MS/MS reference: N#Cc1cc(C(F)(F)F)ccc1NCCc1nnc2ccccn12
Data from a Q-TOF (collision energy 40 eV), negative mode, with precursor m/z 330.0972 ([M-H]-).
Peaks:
Major: 132.057; 91.031; 185.033. Moderate: 165.027; 103.031; 92.039. Minor: 118.041; 170.023.
CCS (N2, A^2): 170.0
